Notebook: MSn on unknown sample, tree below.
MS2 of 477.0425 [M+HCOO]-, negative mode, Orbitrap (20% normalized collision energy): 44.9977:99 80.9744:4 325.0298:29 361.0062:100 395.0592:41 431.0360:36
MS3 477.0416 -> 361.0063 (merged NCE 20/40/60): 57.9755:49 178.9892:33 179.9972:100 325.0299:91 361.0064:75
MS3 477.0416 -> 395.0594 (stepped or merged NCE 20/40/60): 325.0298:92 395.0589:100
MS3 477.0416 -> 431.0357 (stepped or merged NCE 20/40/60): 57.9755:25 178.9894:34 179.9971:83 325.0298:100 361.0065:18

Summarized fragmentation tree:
C15H15ClF5N4O4S- -(CH3ClO2)-> C14H12F5N4O2S-
C15H15ClF5N4O4S- -(CH2O2)-> C14H13ClF5N4O2S-
{"formula": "C14H14ClF5N4O2S", "smiles": "c1(CN2CC(CC(F)(F)Cl)CC2=O)c(C(F)(F)F)nc2sc(COC)nn12", "name": "Padsevonil"}
